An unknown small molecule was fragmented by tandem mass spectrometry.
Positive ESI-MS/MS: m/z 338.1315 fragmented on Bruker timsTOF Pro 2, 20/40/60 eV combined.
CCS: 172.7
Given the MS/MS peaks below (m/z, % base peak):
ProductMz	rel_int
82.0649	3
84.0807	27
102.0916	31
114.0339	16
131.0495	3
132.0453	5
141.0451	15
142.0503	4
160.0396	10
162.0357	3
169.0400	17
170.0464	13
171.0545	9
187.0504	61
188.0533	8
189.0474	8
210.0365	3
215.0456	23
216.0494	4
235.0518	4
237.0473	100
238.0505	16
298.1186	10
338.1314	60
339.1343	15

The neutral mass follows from [M+H]+ as 338.1315 - 1.0073 = 337.1242 Da.
Accurate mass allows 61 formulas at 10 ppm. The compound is C16H17F2N3O3 (+1.3 ppm, 9 rings plus double bonds).
Product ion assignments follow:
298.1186 C16H16N3O3+, loss of F2H2
237.0473 C11H7F2N2O2+, loss of C5H11NO
187.0504 C10H7N2O2+, loss of C6H11F2NO
171.0545 C10H7N2O+, loss of C6H11F2NO2
170.0464 C10H6N2O+, loss of C6H12F2NO2
169.0400 C10H5N2O+, loss of C6H13F2NO2
141.0451 C9H5N2+, loss of C7H13F2NO3
102.0916 C5H12NO+, loss of C11H6F2N2O2
84.0807 C5H10N+, loss of C11H8F2N2O3; tetrahydropyridinium (piperidine type)
What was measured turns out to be O=C(c1c[nH]nc1-c1cccc(OC(F)F)c1)N1CCC(O)CC1, i.e. C16H17F2N3O3.
